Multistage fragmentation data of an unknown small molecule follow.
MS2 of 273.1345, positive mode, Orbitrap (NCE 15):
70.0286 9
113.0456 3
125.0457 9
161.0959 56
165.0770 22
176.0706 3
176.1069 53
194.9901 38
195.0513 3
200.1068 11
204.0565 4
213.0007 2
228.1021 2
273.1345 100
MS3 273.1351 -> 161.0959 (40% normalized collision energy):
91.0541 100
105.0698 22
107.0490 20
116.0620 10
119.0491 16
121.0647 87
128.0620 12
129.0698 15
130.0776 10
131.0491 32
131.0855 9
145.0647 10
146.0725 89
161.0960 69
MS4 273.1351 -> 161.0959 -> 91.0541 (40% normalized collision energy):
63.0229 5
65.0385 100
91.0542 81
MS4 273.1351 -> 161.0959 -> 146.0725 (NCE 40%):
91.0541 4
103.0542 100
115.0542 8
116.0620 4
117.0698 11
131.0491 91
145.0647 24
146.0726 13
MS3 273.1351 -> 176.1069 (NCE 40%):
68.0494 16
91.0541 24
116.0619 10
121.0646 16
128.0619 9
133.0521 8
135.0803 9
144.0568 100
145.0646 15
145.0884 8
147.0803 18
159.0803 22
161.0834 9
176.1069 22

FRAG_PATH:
C14H17N4O2+ -(C3H4N4O)-> C11H13O+ -(C4H6O)-> C7H7+
C14H17N4O2+ -(C3H4N4O)-> C11H13O+ -(CH3)-> C10H10O+
C14H17N4O2+ -(C3H3N3O)-> C11H14NO+
Adduct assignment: [M+H]+. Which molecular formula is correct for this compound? C14H16N4O2. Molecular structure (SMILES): COc1ccc(C2CCN(C(=O)c3cn[nH]n3)C2)cc1.
